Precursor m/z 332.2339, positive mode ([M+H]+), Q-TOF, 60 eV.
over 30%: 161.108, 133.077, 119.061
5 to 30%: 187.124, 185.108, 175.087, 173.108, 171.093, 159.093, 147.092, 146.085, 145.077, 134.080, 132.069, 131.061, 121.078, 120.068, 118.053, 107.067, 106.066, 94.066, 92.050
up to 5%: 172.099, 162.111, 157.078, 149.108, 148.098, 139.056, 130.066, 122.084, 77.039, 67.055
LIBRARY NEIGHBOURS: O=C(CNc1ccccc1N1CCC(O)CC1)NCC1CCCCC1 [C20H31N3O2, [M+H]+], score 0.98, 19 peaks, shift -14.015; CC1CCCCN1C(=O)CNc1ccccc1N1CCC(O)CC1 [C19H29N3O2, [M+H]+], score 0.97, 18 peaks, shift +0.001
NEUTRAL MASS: 331.2260
FORMULA: C19H29N3O2
PRECURSOR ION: C19H30N3O2+
FRAGMENTS: 161.108 C10H13N2+, 147.092 C9H11N2+, 146.085 C9H10N2+, 133.077 C8H9N2+, 119.061 C7H7N2+
RDBE: 7
GROUPS: amide, alcohol, aniline nitrogen, benzene ring, piperidine
SMILES: CC1CCCN(C(=O)CNc2ccccc2N2CCC(O)CC2)C1
